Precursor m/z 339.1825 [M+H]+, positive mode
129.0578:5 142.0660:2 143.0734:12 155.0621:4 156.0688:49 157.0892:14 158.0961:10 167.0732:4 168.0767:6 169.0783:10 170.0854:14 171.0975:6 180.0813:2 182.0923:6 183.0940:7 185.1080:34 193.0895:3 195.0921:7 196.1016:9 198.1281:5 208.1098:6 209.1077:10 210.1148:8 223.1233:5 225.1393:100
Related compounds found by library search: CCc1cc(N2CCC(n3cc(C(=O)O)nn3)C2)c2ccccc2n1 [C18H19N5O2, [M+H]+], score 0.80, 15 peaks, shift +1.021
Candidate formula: C19H22N4O2
Molecular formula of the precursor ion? C19H23N4O2+
What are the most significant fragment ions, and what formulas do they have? 225.1393 C15H17N2+, 185.1080 C12H13N2+, 156.0688 C10H8N2+
Compute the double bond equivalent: 11
Which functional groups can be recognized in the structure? alcohol; benzene ring; pyridine; pyrrolidine; pyrazole
Connectivity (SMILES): n1ccc(N2CC(O)C(Oc3cnn(C)c3)C2)c2cc(CC)ccc12
Instrument: Bruker timsTOF Pro 2
Collision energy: 60 eV
CCS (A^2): 186.3
